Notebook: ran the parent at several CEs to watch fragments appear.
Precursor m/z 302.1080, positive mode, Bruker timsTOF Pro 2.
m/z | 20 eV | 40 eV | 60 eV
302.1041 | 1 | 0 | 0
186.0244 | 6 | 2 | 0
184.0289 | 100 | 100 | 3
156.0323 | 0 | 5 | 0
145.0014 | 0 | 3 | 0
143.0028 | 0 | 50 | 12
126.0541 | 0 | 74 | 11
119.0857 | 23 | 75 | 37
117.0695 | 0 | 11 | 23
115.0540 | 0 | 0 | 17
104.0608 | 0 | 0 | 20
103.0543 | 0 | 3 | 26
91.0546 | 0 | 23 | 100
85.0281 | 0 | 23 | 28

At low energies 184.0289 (C5H6N5OS+) dominates the spectrum; 91.0546 (C7H7+) does so at high energies.
- Adduct: [M+H]+
- Note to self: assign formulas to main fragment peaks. 184.0289 C5H6N5OS+, 119.0857 C9H11+, 117.0695 C9H9+, 104.0608 C8H8+, 103.0543 C8H7+, 91.0546 C7H7+
- Which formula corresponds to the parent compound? C14H15N5OS
- Structure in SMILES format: Cc1cccc(C(C)Sc2nnc3nc(O)c(C)nn23)c1
